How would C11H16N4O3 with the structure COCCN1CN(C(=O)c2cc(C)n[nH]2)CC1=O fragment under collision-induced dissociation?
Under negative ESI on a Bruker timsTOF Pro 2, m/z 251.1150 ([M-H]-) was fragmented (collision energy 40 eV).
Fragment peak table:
#m/z	Height
65.015	8
80.038	3
81.046	29
106.042	5
108.033	100
123.056	4
135.043	29
150.067	18
CCS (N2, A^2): 162.8
